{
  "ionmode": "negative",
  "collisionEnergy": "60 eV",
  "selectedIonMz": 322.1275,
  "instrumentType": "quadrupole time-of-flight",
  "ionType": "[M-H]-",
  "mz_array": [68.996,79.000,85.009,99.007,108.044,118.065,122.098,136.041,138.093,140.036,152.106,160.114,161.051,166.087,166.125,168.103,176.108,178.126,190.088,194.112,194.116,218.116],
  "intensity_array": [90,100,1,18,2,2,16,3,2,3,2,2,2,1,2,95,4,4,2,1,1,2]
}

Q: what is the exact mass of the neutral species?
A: 323.1344
Q: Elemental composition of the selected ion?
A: C14H19F3NO4-
Q: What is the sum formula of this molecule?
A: C14H20F3NO4
Q: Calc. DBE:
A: 4
Q: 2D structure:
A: CC(OCC(F)(F)F)C(=O)N1C(C(=O)O)CC2CCCCC21
